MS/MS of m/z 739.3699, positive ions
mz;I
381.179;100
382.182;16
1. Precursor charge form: [2M+Na]+
2. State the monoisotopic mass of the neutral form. 358.1893
3. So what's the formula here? C20H26N2O4
4. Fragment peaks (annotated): 381.179 C20H26N2NaO4+
5. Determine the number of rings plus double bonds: 9
6. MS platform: Bruker timsTOF Pro 2
7. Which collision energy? 20/40/60 eV combined
8. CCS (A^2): 273.5
